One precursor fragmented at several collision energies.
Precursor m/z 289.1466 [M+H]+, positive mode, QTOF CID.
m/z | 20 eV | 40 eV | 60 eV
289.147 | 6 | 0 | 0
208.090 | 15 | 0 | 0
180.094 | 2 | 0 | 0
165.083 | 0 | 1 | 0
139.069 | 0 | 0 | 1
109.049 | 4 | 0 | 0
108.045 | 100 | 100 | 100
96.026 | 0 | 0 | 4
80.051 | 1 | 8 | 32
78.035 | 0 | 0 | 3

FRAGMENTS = 208.090 C10H11FN3O+; 108.045 C6H6NO+
FORMULA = C15H17FN4O
NAME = 1-(5-fluoropyridin-2-yl)-4-(1-methyl-1H-pyrrole-2-carbonyl)piperazine
SMILES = Cn1cccc1C(=O)N1CCN(c2ccc(F)cn2)CC1
